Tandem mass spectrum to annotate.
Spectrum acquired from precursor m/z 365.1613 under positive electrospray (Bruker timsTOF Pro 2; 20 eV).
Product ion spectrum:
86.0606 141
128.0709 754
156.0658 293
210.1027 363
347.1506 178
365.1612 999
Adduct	[M+H]+
Formula	C20H20N4O3
Groups	amide; alcohol; benzene ring; pyrrolidine; imidazole
Name	(2R,4R)-1-acetyl-N-[2-(1H-1,3-benzodiazol-2-yl)phenyl]-4-hydroxypyrrolidine-2-carboxamide
Smiles	CC(=O)N1CC(O)CC1C(=O)Nc1ccccc1-c1nc2ccccc2[nH]1
